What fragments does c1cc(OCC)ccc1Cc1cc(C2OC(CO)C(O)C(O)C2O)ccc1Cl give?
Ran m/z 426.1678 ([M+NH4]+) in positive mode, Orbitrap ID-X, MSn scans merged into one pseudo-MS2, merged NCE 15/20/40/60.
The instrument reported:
abundant, 30-100%: [65.0384 91.0541 107.0489 128.0618 135.0804 139.0305 167.0258 191.0257 313.0993 355.1088]
less abundant, 5-30%: [103.0539]
